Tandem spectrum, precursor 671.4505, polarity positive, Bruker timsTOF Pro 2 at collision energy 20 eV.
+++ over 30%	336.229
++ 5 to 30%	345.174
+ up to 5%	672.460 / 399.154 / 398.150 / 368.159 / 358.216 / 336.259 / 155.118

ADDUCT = [2M+H]+
FORMULA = C18H29N3O3
SMILES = CC1CC1N1CC(NC(=O)NC2CCCC23CCOCC3)CC1=O
